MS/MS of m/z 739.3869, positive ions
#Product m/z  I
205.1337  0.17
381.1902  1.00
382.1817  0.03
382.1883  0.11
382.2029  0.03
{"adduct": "[2M+Na]+", "neutral_mass": "358.2005", "formula": "C19H26N4O3", "smiles": "C1CC(N2CCCCC2=O)CCN1C(=O)NCc1ccc(C(N)=O)cc1", "instrument": "Bruker timsTOF Pro 2", "collision_energy": "stepped 20/40/60 eV", "ccs": "258.0"}
